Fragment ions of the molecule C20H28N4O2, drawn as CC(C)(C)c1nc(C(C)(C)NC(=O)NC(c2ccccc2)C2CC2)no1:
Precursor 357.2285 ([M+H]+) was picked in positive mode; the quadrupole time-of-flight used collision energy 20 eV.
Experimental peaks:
91.0550 2 C7H7+
131.0865 100 C10H11+
167.1188 10 C9H15N2O+
184.1454 37 C9H18N3O+
357.2287 4 C20H29N4O2+
CCS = 189.1
